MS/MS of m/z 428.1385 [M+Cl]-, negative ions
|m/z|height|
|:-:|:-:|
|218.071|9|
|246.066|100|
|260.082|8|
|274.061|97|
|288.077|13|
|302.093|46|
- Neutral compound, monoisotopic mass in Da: 393.1689
- Which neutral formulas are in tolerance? C22H23N3O4 (+0.6 ppm), C15H23N9O2S (-1.1 ppm), C12H29F2N5O3S2 (+2.8 ppm), C13H29ClFN3O7 (+3.3 ppm); 47 CHNOPSFCl formulas within 5 ppm
- Which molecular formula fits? C22H23N3O4
- Assign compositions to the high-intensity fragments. 302.093 C18H12N3O2-
- Predicted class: Organoheterocyclic compounds > Diazanaphthalenes > Benzodiazines
- Functional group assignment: methoxy; aniline nitrogen; benzene ring; pyrimidine; alkyne
- Common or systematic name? Erlotinib
- Report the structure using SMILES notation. C#Cc1cccc(Nc2ncnc3cc(OCCOC)c(OCCOC)cc23)c1
- Instrument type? Orbitrap ID-X
- Which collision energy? NCE 60%
